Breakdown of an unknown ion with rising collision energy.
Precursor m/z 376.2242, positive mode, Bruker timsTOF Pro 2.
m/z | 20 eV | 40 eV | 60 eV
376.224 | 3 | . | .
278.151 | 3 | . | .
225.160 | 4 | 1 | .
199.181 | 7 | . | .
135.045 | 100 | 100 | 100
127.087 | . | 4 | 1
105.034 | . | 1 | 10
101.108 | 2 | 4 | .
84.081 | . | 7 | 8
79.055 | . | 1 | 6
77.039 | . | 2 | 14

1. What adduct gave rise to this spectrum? [M+H]+
2. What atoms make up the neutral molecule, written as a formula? C20H29N3O4
3. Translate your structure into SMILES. CCC(CC)C(=O)N1CCC(NC(=O)NCc2ccc3c(c2)OCO3)CC1
